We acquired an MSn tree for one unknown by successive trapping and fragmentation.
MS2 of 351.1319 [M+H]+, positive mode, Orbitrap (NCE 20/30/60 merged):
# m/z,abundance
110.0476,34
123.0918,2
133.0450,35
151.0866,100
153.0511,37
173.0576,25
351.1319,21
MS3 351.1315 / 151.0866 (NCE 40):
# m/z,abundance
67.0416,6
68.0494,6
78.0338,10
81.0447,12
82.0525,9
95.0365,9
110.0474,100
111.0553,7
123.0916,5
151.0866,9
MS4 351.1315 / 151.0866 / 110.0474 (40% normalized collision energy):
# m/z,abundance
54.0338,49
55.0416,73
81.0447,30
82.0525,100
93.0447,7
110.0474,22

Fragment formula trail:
C18H18F3N2O2+, minus C10H7F3O gives C8H11N2O+, minus C3H5 gives C5H6N2O+
Formula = C18H17F3N2O2
Smiles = c1cnc2c(c1)N(C(=O)C(C)c1ccccc1C(F)(F)F)CC(C)O2
